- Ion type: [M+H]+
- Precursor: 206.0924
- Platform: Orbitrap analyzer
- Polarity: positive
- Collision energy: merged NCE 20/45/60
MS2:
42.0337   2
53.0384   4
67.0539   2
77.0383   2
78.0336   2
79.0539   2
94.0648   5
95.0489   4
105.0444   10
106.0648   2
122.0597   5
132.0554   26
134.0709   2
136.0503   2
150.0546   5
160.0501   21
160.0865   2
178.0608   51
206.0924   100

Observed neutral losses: C2H4 (ethylene) to 178.0608, C3H6O2 (C3H6O2 (methyl acetate or propionic acid)) to 132.0554
Elemental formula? C10H11N3O2
Please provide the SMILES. CCn1ncc2cc(C(=O)O)c(C)nc21
